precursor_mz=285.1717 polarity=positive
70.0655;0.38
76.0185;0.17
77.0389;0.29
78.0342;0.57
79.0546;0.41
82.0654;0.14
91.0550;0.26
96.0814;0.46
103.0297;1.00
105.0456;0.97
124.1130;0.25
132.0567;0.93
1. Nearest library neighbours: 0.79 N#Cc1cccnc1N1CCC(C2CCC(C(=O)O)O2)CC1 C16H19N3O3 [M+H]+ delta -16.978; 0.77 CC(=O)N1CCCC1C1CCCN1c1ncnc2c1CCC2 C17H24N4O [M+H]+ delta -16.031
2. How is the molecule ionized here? [M+H]+
3. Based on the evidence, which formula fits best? C16H20N4O
4. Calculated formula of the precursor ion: C16H21N4O+
5. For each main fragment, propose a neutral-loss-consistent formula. 132.0567 C7H6N3+; 105.0456 C6H5N2+; 103.0297 C6H3N2+
6. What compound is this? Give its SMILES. CC(=O)N1CCCC1C1CCCN1c1ncccc1C#N
7. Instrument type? Bruker timsTOF Pro 2
8. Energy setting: 60 eV
9. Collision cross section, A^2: 163.3
